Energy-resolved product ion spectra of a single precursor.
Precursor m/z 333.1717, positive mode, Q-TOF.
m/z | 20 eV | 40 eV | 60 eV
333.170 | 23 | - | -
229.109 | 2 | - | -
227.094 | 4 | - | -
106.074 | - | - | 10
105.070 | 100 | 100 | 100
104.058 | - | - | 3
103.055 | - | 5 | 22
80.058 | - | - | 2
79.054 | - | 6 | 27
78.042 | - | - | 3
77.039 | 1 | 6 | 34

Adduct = [M+H]+
Fragments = 105.070 C8H9+, 103.055 C8H7+, 79.054 C6H7+, 77.039 C6H5+
Formula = C20H20N4O
Name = 5-methyl-N-[(2-methylphenyl)methyl]-N-[(pyridin-2-yl)methyl]pyrazine-2-carboxamide
Smiles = Cc1cnc(C(=O)N(Cc2ccccn2)Cc2ccccc2C)cn1
